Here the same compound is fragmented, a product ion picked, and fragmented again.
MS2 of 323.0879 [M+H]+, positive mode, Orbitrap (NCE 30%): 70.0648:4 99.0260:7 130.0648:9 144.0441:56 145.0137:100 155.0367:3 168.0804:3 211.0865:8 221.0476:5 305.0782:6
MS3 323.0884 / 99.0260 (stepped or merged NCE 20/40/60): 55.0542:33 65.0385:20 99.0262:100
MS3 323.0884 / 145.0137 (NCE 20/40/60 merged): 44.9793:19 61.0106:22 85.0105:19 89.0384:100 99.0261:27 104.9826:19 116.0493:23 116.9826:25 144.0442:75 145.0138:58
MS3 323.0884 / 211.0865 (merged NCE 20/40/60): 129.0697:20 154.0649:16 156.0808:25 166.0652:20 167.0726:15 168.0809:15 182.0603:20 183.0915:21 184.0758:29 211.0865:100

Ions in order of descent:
C15H19N2O2S2+, minus C10H12N2O2S gives C5H7S+
C15H19N2O2S2+, minus C9H10N2O2 gives C6H9S2+
C15H19N2O2S2+, minus C2H8OS2 gives C13H11N2O+
{"formula": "C15H18N2O2S2", "smiles": "O=C(NCC1(O)CSCCSC1)c1cc2ccccc2[nH]1"}
